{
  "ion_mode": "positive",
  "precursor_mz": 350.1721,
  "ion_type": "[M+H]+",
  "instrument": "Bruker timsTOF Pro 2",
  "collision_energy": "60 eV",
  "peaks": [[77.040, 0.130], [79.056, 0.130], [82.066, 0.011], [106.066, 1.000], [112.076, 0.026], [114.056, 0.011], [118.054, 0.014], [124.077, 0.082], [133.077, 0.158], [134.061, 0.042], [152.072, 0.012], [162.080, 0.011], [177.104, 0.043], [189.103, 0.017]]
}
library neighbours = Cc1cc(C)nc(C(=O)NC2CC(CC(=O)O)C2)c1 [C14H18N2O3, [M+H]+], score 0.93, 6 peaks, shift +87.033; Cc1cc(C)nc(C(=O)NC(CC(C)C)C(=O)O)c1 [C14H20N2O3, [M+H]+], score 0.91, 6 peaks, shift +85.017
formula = C17H23N3O5
precursor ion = C17H24N3O5+
rdbe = 8
smiles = CCc1ccnc(C(=O)N2CCOC(CN(CC(=O)O)C(C)=O)C2)c1
